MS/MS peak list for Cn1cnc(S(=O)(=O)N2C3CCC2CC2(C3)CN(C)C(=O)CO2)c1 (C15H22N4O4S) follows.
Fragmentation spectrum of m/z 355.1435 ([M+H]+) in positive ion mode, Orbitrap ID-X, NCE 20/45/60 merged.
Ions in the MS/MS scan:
# Tall
355.143 [C15H23N4O4S+]
# Medium
82.065 [C5H8N+]; 105.070 [C8H9+]; 120.081 [C8H10N+]; 121.088 [C8H11N+]; 138.091 [C8H12NO+]; 163.017; 209.129 [C11H17N2O2+]; 266.096 [C12H16N3O2S+]
# Short
42.034 [C2H4N+]; 72.044 [C3H6NO+]; 73.052; 79.054 [C6H7+]; 84.080 [C5H10N+]; 110.096 [C7H12N+]; 126.055 [C6H8NO2+]; 129.012 [C4H5N2OS+]; 136.112 [C9H14N+]; 194.118 [C11H16NO2+]; 210.136 [C11H18N2O2+]
